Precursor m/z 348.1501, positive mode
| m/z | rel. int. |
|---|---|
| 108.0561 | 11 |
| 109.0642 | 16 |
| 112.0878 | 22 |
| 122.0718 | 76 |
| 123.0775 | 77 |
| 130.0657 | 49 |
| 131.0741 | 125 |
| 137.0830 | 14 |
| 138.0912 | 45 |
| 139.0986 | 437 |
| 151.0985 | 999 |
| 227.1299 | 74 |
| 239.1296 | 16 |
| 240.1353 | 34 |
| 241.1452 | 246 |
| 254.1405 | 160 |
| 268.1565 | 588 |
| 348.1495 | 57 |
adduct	[M+H]+
neutral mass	347.1416
formula	C16H21N5O2S
fragments	268.1565 C15H18N5+, 151.0985 C7H11N4+, 139.0986 C6H11N4+
smiles	CN(C)c1nccc(N2CCN(S(C)(=O)=O)c3ccccc3C2)n1
name	4-(1-methanesulfonyl-2,3,4,5-tetrahydro-1H-1,4-benzodiazepin-4-yl)-N,N-dimethylpyrimidin-2-amine
instrument	Bruker timsTOF Pro 2
collision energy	40 eV
ccs	172.9
